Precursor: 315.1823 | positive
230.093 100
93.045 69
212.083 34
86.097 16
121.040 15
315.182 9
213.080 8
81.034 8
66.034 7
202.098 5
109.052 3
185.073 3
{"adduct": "[M+H]+", "neutral_mass": "314.1743", "candidate_formulas": "C8H24FN8O2P (+2.0 ppm), C17H22N4O2 (+2.4 ppm), C14H26ClF3N2 (+4.3 ppm), C11H24F2N4O4 (-4.9 ppm), C9H27ClN8S (-5.6 ppm); 28 CHNOPSFCl formulas within 10 ppm", "formula": "C17H22N4O2", "precursor_ion": "C17H23N4O2+", "fragments": "230.093 C12H12N3O2+; 212.083 C12H10N3O+; 202.098 C11H12N3O+; 121.040 C6H5N2O+; 93.045 C5H5N2+; 86.097 C5H12N+; 81.034 C5H5O+; 66.034 C4H4N+", "neutral_losses": "C5H11N (piperidine) to 230.093", "groups": "amide; tertiary amine; piperidine; furan", "smiles": "Cc1cnc(C(=O)NCC(c2ccco2)N2CCCCC2)cn1", "instrument": "Bruker timsTOF Pro 2", "collision_energy": "stepped 20/40/60 eV", "ccs": "175.1"}
